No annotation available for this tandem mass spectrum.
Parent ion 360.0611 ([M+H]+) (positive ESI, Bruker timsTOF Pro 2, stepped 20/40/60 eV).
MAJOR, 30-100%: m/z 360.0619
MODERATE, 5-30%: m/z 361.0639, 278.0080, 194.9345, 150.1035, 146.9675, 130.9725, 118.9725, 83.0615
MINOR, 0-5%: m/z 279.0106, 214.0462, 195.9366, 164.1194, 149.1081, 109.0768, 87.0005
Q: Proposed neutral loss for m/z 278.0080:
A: C4H6N2
Q: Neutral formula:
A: C14H18ClN3O2S2
Q: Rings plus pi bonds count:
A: 7
Q: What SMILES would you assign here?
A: Clc1sc(S(=O)(=O)N2CCCCC2c2ccnn2C)cc1C
